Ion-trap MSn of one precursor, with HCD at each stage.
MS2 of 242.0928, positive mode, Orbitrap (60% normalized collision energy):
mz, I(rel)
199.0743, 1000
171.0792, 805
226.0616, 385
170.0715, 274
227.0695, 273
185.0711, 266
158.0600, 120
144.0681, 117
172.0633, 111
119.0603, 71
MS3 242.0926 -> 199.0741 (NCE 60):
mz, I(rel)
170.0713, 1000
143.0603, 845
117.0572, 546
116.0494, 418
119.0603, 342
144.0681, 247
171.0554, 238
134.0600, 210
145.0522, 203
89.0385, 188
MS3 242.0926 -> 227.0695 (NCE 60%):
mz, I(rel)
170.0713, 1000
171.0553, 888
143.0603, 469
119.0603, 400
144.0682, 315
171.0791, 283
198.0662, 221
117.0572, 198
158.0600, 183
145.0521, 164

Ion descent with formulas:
C13H12N3O2+ -(C2H3O)-> C11H9N3O+
C13H12N3O2+ -(CH3)-> C12H9N3O2+
1. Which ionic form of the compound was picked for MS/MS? [M+H]+
2. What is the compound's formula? C13H11N3O2
3. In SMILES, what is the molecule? COc1ccc2c(c1)C(=Cc1cnc[nH]1)C(=O)N2
